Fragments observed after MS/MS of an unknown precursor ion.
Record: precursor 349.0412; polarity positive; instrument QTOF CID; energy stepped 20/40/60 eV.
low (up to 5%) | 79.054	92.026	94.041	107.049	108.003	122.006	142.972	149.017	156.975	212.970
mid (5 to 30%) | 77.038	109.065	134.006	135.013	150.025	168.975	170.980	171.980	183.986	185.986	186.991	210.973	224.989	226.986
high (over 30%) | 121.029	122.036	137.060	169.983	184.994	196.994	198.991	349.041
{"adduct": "[M+H]+", "formula": "C16H13ClN2O3S", "smiles": "COc1ccccc1OCC(=O)Nc1nc2ccc(Cl)cc2s1"}
